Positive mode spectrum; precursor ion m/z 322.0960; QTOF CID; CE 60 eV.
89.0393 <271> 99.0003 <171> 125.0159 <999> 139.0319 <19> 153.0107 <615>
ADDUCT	[M+H]+
FORMULA	C15H16ClN3O3
PRECURSOR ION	C15H17ClN3O3+
FRAGMENTS	153.0107 C8H6ClO+, 125.0159 C7H6Cl+, 89.0393 C7H5+
SMILES	Cc1ccc(C(=O)NC2COCC2Oc2cn[nH]c2)c(Cl)c1
